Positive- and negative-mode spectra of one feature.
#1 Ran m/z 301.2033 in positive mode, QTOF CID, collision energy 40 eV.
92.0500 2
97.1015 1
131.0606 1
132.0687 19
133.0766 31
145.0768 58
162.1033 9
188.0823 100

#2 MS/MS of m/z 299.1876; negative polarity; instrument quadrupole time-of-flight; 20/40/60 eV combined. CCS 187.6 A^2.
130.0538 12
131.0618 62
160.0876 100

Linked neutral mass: 300.1960 from 301.2033 as [M+H]+; 300.1949 from 299.1876 as [M-H]-
Question: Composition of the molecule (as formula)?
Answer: C17H24N4O
Question: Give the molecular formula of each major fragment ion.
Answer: from the [M+H]+ precursor, 188.0823 C10H10N3O+, 162.1033 C9H12N3+, 145.0768 C9H9N2+, 133.0766 C8H9N2+, 132.0687 C8H8N2+
Question: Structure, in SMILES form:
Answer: CC1CCCCC1NC(=O)NCCc1nc2ccccc2[nH]1
Question: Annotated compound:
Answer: 3-[2-(1H-1,3-benzodiazol-2-yl)ethyl]-1-(2-methylcyclohexyl)urea
